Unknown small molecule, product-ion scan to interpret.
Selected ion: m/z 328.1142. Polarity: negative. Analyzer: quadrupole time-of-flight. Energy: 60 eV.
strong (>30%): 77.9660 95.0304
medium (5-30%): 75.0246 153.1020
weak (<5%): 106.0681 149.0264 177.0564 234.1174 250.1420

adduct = [M-H]-
formula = C14H20FN3O3S
smiles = CC(NC(=O)C1CCN(S(N)(=O)=O)CC1)c1cccc(F)c1
